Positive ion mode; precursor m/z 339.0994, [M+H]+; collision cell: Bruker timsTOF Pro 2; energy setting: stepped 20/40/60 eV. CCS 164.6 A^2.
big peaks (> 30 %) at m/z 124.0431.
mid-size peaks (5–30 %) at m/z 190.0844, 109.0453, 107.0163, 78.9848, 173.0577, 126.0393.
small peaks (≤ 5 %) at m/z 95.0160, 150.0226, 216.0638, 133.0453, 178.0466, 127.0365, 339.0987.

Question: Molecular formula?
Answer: C13H17F3N2O3S
Question: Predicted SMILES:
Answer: CS(=O)(=O)CCNC(=O)NC(Cc1ccccc1)C(F)(F)F
